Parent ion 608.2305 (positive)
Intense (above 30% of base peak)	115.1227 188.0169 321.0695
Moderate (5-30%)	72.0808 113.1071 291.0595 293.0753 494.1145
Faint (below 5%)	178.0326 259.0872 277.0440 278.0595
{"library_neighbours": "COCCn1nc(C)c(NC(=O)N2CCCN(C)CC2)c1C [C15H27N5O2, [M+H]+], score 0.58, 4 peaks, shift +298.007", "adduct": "[M+H]+", "candidate_formulas": "C32H32F3N5O2S (+0.6 ppm), C27H35F6N5S2 (-1.0 ppm), C20H41F4N3O9S2 (+2.0 ppm); 314 CHNOPSFCl formulas within 5 ppm", "formula": "C32H32F3N5O2S", "fragments": "494.1145 C26H19F3N3O2S+; 321.0695 C18H13N2O2S+; 188.0169 C10H6NOS+; 115.1227 C6H15N2+; 113.1071 C6H13N2+", "class": "Benzenoids > Benzene and substituted derivatives > Anilides", "smiles": "CCN1CCN(Cc2ccc(NC(=O)c3ccc(C)c(NC(=O)c4cncc(-c5cccs5)c4)c3)cc2C(F)(F)F)CC1", "name": "ALW-II-41-27", "instrument": "Orbitrap ID-X", "collision_energy": "NCE 20/30/60 merged"}
